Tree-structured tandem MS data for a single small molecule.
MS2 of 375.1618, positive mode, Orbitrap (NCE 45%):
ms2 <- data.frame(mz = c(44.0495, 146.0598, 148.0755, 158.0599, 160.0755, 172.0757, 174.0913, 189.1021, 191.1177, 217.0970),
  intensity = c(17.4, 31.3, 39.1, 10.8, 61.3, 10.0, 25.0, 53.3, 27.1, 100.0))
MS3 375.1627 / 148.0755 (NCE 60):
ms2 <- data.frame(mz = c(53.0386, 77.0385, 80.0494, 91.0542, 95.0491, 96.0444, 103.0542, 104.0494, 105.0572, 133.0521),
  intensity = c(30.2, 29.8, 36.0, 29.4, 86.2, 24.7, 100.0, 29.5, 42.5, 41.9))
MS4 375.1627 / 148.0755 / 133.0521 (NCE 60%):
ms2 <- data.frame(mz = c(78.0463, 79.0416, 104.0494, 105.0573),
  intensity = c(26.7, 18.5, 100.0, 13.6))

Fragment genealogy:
C19H21F2N4O2+, minus C10H11F2N3O gives C9H10NO+, minus CH3 gives C8H7NO+
Question: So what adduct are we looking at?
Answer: [M+H]+
Question: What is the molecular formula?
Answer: C19H20F2N4O2
Question: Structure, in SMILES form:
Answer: CC(NC(=O)N1CC2CC(C1)c1cccc(=O)n1C2)c1c(F)cncc1F
